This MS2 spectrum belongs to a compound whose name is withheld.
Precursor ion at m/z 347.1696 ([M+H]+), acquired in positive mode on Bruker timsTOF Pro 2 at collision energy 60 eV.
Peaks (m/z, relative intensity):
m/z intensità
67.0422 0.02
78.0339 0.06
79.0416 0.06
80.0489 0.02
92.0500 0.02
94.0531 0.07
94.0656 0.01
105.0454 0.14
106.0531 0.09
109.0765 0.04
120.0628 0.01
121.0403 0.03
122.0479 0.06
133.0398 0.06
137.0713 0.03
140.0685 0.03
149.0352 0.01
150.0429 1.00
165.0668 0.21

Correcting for [M+H]+, the parent compound comes out at 347.1696 - 1.0073 = 346.1623 Da.
Formula: C15H21F3N4O2, +1.9 ppm, RDBE 6 (one of 59 candidates at 10 ppm).
Candidate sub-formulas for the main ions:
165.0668 C8H9N2O2+, loss of C7H13F3N2
150.0429 C7H6N2O2+, loss of C8H16F3N2
133.0398 C7H5N2O+, loss of C8H17F3N2O
122.0479 C6H6N2O+, loss of C9H16F3N2O
106.0531 C6H6N2+, loss of C9H16F3N2O2
94.0531 C5H6N2+, loss of C10H16F3N2O2
78.0339 C5H4N+, loss of C10H18F3N3O2
Assign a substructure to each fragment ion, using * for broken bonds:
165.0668 *C(=O)Nc1cc(C)cnc1OC
133.0398 *C(=O)Nc1cc(C)cnc1*
106.0531 *Nc1cc(C)cnc1*
So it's COc1ncc(C)cc1NC(=O)N1CCN(C(C)C(F)(F)F)CC1, which fits C15H21F3N4O2.
